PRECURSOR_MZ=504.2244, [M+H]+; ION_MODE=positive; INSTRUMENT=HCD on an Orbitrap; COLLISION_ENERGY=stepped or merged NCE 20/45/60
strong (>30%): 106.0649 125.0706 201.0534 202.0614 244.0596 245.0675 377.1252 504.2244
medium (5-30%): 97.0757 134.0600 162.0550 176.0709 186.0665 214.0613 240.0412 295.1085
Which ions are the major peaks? 202.0614 C10H8N3O2+, 134.0600 C8H8NO+, 106.0649 C7H8N+. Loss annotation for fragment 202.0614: C17H22N2O3. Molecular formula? C27H29N5O5. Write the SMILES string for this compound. CCCn1c(=O)c2[nH]c(-c3ccc(OCC(=O)Nc4ccc(C(C)=O)cc4)cc3)nc2n(CCC)c1=O.
